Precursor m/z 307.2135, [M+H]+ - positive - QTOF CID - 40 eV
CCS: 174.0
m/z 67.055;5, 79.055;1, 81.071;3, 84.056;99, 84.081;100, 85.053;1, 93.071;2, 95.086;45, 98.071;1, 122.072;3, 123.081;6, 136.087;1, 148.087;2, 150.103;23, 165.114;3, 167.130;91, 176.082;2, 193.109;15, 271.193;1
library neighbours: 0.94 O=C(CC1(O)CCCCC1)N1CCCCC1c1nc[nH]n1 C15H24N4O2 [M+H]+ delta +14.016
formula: C16H26N4O2
precursor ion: C16H27N4O2+
fragments: 193.109 C9H13N4O+; 167.130 C8H15N4+; 150.103 C8H12N3+; 123.081 C8H11O+; 95.086 C7H11+; 84.081 C5H10N+; 84.056 C3H6N3+; 67.055 C5H7+
smiles: Cc1nc(C2CCCCN2C(=O)CC2(O)CCCCC2)n[nH]1
